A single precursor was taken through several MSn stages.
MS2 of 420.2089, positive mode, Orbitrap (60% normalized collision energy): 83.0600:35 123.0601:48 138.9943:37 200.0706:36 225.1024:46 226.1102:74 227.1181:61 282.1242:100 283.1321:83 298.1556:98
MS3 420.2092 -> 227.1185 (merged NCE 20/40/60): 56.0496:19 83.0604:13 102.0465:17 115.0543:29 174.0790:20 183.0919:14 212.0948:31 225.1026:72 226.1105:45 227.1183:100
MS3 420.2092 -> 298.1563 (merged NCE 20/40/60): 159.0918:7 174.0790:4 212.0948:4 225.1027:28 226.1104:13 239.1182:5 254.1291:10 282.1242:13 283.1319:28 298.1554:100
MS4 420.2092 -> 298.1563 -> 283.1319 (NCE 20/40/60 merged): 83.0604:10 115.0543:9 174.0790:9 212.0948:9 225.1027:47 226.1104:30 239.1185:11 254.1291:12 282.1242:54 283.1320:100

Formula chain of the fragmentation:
C25H27FN3O2+ -(C8H7F)-> C17H20N3O2+ -(CH3)-> C16H17N3O2+
Adduct	[M+H]+
Formula	C25H26FN3O2
Class	Imidazoles
Smiles	COc1cc(C=C2CCCN(C(C)c3ccc(F)cc3)C2=O)ccc1-n1cnc(C)c1
